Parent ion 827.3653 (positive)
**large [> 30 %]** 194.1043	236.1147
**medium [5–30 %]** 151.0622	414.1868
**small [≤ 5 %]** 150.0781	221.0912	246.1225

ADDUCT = [2M+H]+
NEUTRAL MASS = 413.1787
FORMULA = C17H22F3N7O2
FRAGMENTS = 236.1147 C10H14N5O2+
SMILES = Cc1nn(CC(F)(F)F)c(C)c1C1COCCN1C(=O)c1nc2n(n1)CCCN2
INSTRUMENT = Bruker timsTOF Pro 2
COLLISION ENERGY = 60 eV
CCS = 262.8
